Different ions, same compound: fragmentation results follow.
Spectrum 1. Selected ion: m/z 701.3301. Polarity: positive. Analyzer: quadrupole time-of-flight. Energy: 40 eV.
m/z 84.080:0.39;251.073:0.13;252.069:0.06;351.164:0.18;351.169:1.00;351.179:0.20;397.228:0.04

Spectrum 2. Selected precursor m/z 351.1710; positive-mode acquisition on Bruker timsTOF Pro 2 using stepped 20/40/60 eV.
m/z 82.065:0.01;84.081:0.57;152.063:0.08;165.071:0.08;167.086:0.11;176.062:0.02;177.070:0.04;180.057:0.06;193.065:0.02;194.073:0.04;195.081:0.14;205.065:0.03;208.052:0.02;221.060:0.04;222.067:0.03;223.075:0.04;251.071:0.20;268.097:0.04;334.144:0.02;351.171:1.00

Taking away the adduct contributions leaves 350.1614 from 701.3301 as [2M+H]+; 350.1637 from 351.1710 as [M+H]+.
formula: C21H22N2O3
fragments: from the [M+H]+ precursor, 251.071 C16H11O3+, 195.081 C14H11O+, 167.086 C13H11+, 165.071 C13H9+, 84.081 C5H10N+
smiles: COc1ccccc1-c1cccc2cc(C(=O)NC3CCNCC3)oc12
